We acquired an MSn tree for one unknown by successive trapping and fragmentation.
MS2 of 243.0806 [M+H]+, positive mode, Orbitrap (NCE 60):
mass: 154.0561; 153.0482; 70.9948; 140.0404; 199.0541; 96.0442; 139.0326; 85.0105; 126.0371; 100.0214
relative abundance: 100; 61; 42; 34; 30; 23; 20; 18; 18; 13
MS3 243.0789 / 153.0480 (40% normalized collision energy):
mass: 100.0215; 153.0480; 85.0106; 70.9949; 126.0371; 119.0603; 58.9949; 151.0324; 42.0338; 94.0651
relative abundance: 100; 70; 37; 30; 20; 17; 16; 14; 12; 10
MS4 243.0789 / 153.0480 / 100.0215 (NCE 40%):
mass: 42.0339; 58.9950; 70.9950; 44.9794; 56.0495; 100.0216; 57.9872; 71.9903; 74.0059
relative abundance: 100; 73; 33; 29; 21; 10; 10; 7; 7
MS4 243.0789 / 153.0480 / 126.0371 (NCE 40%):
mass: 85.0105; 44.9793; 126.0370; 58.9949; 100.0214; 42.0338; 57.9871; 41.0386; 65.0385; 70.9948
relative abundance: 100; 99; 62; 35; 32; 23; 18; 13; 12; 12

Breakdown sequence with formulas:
C10H15N2O3S+, minus C3H6O3 gives C7H9N2S+, minus C3H3N gives C4H6NS+
C10H15N2O3S+, minus C3H6O3 gives C7H9N2S+, minus CHN gives C6H8NS+
What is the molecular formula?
C10H14N2O3S
Best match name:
2-[4-methyl-2-(morpholin-4-yl)-1,3-thiazol-5-yl]acetic acid
What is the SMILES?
Cc1nc(N2CCOCC2)sc1CC(=O)O
